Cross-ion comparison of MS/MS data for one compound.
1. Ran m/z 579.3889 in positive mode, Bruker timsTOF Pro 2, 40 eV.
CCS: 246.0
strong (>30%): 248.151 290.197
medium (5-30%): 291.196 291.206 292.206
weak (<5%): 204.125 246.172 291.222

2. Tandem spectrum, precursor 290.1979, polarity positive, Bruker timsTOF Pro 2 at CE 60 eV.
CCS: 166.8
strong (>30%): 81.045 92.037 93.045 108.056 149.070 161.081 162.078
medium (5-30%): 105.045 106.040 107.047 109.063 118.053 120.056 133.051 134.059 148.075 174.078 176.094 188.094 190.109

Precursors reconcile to 289.1908 from 579.3889 as [2M+H]+, 289.1906 from 290.1979 as [M+H]+.
{"formula": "C15H23N5O", "fragments": "from the [2M+H]+ precursor, 290.197 C15H24N5O+, 248.151 C12H18N5O+", "smiles": "c1ccc(-c2nnc(N3CCCOC(C)C3)n2C(C)C)[nH]1"}
